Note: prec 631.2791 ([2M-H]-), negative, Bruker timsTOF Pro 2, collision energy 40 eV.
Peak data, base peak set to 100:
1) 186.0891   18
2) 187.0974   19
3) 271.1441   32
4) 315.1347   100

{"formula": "C17H20N2O4", "smiles": "O=C1CCCN1Cc1ccccc1CNC(=O)C1(C(=O)O)CC1"}
